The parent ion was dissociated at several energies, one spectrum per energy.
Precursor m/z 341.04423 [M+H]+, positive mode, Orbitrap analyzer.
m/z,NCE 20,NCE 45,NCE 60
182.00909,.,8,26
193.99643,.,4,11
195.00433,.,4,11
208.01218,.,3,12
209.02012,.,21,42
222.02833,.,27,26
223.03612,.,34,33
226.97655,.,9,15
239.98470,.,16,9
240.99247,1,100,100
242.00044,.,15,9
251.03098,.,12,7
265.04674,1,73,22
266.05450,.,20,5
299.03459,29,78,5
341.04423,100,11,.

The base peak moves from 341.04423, C14H17N2O2S3+, at the lowest energy to 240.99247, C9H9N2S3+, at the highest.
{"fragments": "299.03459 C12H15N2OS3+; 251.03098 C11H11N2OS2+; 242.00044 C9H10N2S3+; 240.99247 C9H9N2S3+; 239.98470 C9H8N2S3+; 226.97655 C8H7N2S3+; 223.03612 C10H11N2S2+; 222.02833 C10H10N2S2+", "formula": "C14H16N2O2S3", "smiles": "CC(=O)CSc1nc(SCC(C)=O)c2c(C)c(C)sc2n1"}
